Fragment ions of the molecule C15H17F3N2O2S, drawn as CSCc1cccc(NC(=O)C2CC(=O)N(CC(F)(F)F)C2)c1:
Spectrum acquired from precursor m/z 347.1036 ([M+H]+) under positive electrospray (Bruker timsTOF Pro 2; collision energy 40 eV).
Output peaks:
high [over 30%]	166.0479 [C6H7F3NO+]
mid [5 to 30%]	146.0416 [C6H6F2NO+], 134.0605 [C8H8NO+], 106.0653 [C7H8N+], 138.0528 [C5H7F3N+], 160.0762 [C10H10NO+], 91.0545 [C7H7+], 112.0371 [C3H5F3N+]
CCS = 174.7
